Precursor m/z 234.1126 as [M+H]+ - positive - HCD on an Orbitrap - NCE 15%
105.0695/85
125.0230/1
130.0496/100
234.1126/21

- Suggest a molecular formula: C13H15NO3
- Which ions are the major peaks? 130.0496 C5H8NO3+; 105.0695 C8H9+
- Structure, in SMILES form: CC(c1ccccc1)N1CC(C(=O)O)CC1=O
